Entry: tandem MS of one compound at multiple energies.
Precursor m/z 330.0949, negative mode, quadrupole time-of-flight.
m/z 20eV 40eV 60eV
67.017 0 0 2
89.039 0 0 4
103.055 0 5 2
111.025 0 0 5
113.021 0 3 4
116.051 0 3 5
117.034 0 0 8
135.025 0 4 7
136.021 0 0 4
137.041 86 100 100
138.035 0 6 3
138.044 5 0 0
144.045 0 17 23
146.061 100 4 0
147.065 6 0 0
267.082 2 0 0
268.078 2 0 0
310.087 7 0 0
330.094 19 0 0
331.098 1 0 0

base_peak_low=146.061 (C9H8NO-); base_peak_high=137.041 (C8H6FO-)
Q: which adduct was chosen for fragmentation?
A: [M-H]-
Q: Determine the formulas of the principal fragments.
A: 146.061 C9H8NO-, 144.045 C9H6NO-, 137.041 C8H6FO-
Q: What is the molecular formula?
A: C18H15F2NO3
Q: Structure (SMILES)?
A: O=C(O)CC(NC(=O)C1Cc2ccccc21)c1ccc(F)cc1F
